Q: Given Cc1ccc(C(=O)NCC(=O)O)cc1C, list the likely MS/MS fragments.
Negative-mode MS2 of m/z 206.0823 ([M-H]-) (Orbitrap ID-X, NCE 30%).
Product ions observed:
**short [up to 5%]** 56.0140,149.0606
**medium [5 to 30%]** 160.0765,206.0818
**tall [over 30%]** 105.0709,162.0922
